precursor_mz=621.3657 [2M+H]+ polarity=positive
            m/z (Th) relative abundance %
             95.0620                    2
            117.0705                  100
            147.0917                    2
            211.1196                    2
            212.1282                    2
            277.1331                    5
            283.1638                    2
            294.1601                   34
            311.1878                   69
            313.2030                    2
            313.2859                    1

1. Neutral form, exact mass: 310.1794
2. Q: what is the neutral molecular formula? C18H22N4O
3. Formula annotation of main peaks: 311.1878 C18H23N4O+; 294.1601 C18H20N3O+; 277.1331 C18H17N2O+; 117.0705 C9H9+
4. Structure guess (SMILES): Cn1cc(C2NC(=O)CCC2NCC=Cc2ccccc2)cn1
5. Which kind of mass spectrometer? Bruker timsTOF Pro 2
6. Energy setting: stepped 20/40/60 eV
7. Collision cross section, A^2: 253.2
